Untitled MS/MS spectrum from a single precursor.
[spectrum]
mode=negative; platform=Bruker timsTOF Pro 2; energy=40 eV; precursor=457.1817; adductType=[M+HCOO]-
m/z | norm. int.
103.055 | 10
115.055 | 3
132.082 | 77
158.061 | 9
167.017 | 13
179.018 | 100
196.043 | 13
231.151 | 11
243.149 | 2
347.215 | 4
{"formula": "C23H28N2O3S", "smiles": "O=C(NCC1CS(=O)(=O)c2ccccc21)NC1CCCC(c2ccccc2)CC1"}
